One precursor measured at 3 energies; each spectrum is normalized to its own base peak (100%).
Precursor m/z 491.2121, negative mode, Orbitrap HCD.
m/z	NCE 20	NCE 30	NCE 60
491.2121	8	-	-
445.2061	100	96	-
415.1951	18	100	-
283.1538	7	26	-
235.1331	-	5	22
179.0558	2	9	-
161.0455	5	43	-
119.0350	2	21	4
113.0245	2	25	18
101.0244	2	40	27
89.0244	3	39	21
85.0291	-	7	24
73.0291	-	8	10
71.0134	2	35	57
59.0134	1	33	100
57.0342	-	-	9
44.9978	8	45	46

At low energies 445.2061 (C21H33O10-) dominates the spectrum; 59.0134 (C2H3O2-) does so at high energies.
{"adduct": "[M+HCOO]-", "fragments": "445.2061 C21H33O10-, 415.1951 C20H31O9-, 283.1538 C15H23O5-, 235.1331 C14H19O3-, 161.0455 C6H9O5-, 119.0350 C4H7O4-, 113.0245 C5H5O3-, 101.0244 C4H5O3-", "formula": "C21H34O10", "np_class": "Terpenoids / Sesquiterpenoids", "smiles": "CC(=O)C1CC(C(C)(C)OC2OC(CO)C(O)C(O)C2O)CCC2(CO)OC(=O)CC12", "main_genus": "Atractylodes"}
